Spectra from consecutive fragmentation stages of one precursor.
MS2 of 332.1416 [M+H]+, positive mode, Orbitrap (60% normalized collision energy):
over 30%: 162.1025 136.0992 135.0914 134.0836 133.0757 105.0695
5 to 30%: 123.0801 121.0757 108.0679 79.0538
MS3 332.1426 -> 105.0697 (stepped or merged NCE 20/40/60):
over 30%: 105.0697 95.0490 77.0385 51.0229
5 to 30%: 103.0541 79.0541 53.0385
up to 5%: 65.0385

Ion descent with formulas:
C17H22N3O2S+ -(C9H13N3O2S)-> C8H9+
What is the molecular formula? C17H21N3O2S
Elucidated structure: Cc1ccc(C)c(S(=O)(=O)N2CCn3nc4c(c3C2)CCC4)c1
